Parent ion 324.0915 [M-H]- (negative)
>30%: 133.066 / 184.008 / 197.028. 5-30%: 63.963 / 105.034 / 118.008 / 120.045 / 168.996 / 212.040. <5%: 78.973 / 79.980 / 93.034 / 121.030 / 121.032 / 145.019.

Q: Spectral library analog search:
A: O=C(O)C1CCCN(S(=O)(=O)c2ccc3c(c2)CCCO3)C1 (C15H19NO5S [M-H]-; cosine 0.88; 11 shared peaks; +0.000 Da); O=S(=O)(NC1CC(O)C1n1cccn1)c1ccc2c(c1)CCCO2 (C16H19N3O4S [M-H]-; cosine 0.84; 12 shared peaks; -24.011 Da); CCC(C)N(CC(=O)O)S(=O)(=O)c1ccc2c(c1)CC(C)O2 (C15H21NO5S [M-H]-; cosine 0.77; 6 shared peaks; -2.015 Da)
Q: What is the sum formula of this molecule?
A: C15H19NO5S
Q: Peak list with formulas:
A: 197.028 C9H9O3S-; 184.008 C7H6NO3S-; 133.066 C9H9O-
Q: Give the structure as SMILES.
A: CC1(C(=O)O)CCN(S(=O)(=O)c2ccc3c(c2)CCCO3)C1
Q: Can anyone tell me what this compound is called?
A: 1-(3,4-dihydro-2H-1-benzopyran-6-sulfonyl)-3-methylpyrrolidine-3-carboxylic acid
Q: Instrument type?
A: Bruker timsTOF Pro 2
Q: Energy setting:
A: 60 eV
Q: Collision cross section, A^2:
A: 169.2
